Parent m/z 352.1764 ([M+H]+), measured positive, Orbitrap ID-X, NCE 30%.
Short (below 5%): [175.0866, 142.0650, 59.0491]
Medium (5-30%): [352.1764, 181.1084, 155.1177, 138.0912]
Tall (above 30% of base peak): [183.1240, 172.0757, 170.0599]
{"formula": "C19H21N5O2", "fragments": "183.1240 C8H15N4O+; 181.1084 C8H13N4O+; 172.0757 C11H10NO+; 170.0599 C11H8NO+; 142.0650 C10H8N+", "smiles": "COCCn1nnc2c1CCN(C(=O)c1cnc3ccccc3c1C)C2", "name": "3-[1-(2-methoxyethyl)-1H,4H,5H,6H,7H-[1,2,3]triazolo[4,5-c]pyridine-5-carbonyl]-4-methylquinoline"}
